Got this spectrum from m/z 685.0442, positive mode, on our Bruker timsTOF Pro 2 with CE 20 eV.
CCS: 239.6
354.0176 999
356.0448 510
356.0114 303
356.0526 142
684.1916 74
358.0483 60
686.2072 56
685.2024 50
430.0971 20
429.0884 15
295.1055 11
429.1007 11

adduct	[2M+Na]+
neutral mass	331.0281
formula	C13H14ClNO5S
